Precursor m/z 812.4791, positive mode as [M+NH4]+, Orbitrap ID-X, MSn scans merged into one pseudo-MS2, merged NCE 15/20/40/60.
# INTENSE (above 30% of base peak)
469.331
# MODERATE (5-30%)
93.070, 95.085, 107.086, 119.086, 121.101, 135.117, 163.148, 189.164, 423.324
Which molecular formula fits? C42H66O14. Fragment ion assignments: 469.331 C30H45O4+; 423.324 C29H43O2+; 189.164 C14H21+; 135.117 C10H15+; 121.101 C9H13+; 119.086 C9H11+; 107.086 C8H11+; 95.085 C7H11+. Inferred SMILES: CC12CCC(OC3OC(C)C(O)C(O)C3O)C(C)(C)C1CCC1(C)C2CC=C2C3CC(C)(C)CCC3(C(=O)OC3OC(CO)C(O)C(O)C3O)CCC21C(=O)O.
